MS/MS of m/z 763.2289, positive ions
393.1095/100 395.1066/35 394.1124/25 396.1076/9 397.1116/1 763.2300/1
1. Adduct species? [2M+Na]+
2. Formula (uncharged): C19H19ClN4O2
3. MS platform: Bruker timsTOF Pro 2
4. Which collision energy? 20/40/60 eV combined
5. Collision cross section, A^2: 273.2
